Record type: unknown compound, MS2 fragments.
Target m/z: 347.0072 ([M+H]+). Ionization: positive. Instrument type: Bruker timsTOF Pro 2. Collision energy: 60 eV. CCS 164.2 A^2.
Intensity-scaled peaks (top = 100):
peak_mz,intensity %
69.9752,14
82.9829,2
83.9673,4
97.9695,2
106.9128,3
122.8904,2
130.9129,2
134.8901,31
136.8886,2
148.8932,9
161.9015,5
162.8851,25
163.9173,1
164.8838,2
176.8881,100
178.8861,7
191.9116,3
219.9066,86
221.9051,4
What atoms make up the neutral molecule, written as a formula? C12H15BrN2O3S
Structure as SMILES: COc1nsc(C(=O)N2CCCC3COCC32)c1Br
